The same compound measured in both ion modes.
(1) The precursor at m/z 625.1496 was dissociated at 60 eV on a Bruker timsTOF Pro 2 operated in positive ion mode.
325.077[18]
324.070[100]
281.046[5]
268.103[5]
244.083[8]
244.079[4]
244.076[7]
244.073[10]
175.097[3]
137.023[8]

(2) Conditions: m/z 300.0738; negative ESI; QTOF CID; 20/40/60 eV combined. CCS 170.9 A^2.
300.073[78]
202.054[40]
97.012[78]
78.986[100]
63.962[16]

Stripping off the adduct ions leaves 301.0802 from 625.1496 as [2M+Na]+; 301.0811 from 300.0738 as [M-H]-.
{"formula": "C13H19NO3S2", "fragments": "from the [2M+Na]+ precursor, 324.070 C13H19NNaO3S2+, 244.083 C11H18NOS2+", "smiles": "Cc1ccc(C(=O)NC2CCCC(S(C)(=O)=O)C2)s1"}
